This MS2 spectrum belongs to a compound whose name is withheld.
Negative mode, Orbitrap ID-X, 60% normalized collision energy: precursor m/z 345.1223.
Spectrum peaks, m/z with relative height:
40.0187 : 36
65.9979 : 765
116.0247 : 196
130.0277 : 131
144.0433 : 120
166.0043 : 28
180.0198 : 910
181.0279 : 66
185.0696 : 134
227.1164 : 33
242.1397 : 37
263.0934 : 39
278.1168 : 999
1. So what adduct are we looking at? [M-H]-
2. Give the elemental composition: C16H19ClN6O
3. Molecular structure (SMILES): CC1CCN(C(=O)CC#N)CC1N(C)c1nc(Cl)nc2[nH]ccc12
